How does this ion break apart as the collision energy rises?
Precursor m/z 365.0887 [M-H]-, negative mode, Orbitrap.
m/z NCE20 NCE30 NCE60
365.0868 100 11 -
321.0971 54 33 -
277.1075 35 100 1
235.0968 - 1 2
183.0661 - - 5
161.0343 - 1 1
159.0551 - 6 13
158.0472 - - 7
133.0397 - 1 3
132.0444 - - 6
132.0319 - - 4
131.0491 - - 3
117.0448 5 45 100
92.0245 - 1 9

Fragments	321.0971 C17H13N4O3-, 277.1075 C16H13N4O-
Formula	C18H14N4O5
Smiles	O=C(O)c1cccc(Nc2nccc(Nc3ccc(O)c(C(=O)O)c3)n2)c1
